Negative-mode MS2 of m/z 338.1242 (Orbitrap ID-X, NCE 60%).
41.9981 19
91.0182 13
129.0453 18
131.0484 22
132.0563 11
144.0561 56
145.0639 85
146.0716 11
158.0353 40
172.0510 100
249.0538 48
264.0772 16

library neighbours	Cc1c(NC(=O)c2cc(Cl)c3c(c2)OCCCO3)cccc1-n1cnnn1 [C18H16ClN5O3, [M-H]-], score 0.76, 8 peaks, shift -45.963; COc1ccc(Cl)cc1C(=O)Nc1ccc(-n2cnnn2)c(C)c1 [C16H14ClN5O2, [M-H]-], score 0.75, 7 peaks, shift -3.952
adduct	[M-H]-
formula	C17H17N5O3
diagnostic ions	41.9981 = cyanate
groups	amide; methoxy; benzene ring
smiles	COc1cccc(C(=O)Nc2ccc(C)c(-n3cnnn3)c2)c1OC
